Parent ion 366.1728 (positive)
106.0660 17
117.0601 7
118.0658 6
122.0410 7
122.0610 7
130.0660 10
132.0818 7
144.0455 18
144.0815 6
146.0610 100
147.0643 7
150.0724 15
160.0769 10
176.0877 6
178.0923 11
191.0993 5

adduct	[M+H]+
neutral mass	365.1652
candidate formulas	C20H20FN5O (+0.9 ppm), C11H26ClF2N5O4 (+3.8 ppm), C23H19N5 (+4.0 ppm), C22H23NO4 (+7.7 ppm); 59 CHNOPSFCl formulas within 10 ppm
formula	C20H20FN5O
fragments	191.0993 C11H12FN2+, 178.0923 C10H11FN2+, 176.0877 C11H11FN+, 150.0724 C9H9FN+, 122.0410 C7H5FN+
smiles	CC1CN(c2cccc(F)c2)CCN1C(=O)c1cn(-c2ccccc2)nn1
instrument	Bruker timsTOF Pro 2
collision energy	40 eV
ccs	191.9
